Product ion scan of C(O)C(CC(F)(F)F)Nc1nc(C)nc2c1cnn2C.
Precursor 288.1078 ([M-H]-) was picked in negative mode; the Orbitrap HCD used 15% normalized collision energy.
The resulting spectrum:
162.078 100, 288.107 32, 268.101 30, 248.095 10, 228.089 7, 218.084 5
